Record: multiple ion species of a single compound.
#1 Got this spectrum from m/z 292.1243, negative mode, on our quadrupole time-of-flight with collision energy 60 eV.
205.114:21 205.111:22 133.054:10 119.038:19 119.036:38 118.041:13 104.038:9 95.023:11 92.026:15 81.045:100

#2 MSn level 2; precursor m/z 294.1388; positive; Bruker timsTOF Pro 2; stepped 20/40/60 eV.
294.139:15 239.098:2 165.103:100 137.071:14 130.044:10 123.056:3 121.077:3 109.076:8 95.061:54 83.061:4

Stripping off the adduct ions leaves 293.1316 from 292.1243 as [M-H]-; 293.1315 from 294.1388 as [M+H]+.
1. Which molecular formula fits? C13H19N5OS
2. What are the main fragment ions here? from the [M+H]+ precursor, 165.103 C9H13N2O+; 137.071 C7H9N2O+; 130.044 C4H8N3S+; 109.076 C6H9N2+; 95.061 C5H7N2+
3. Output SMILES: CCc1nsc(NC2CCCOC2c2cnn(C)c2)n1
